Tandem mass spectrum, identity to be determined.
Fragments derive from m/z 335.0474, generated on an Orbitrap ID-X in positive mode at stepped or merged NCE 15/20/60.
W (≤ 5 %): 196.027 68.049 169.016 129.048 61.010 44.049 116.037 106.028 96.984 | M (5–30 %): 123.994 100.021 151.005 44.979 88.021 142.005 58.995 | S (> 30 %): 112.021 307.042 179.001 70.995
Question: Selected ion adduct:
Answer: [M+H]+
Question: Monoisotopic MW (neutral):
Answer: 334.0404
Question: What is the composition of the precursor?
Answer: C13H12ClN6OS+
Question: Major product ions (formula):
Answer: 123.994 C6H3ClN+, 112.021 C5H6NS+, 100.021 C4H6NS+
Question: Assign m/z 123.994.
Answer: C6H3ClN+
Question: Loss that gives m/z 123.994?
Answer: C7H9N5OS
Question: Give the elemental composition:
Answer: C13H11ClN6OS
Question: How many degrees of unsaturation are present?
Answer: 11
Question: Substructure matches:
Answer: amide; benzene ring; thiazole; aryl chloride
Question: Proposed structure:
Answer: Cc1ncc(CNC(=O)c2ccc(-n3cnnn3)cc2Cl)s1
